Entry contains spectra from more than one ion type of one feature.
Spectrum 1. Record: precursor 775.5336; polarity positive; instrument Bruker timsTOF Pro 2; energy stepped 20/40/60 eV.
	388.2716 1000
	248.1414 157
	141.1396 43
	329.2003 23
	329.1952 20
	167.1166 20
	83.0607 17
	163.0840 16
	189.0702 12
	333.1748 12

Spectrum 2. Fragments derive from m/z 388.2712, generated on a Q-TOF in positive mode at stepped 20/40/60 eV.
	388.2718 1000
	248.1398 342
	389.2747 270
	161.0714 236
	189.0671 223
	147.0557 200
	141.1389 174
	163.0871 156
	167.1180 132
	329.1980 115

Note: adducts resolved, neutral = 387.2632 from 775.5336 as [2M+H]+, 387.2639 from 388.2712 as [M+H]+.
1. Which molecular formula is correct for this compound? C21H33N5O2
2. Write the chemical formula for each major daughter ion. from the [M+H]+ precursor, 248.1398 C13H18N3O2+; 189.0671 C10H9N2O2+; 161.0714 C9H9N2O+; 147.0557 C8H7N2O+; 141.1389 C8H17N2+
3. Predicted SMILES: CCCN1C(=O)CCC(C(=O)N2CC3CCN(C)CC3C2)C1c1cncn1C
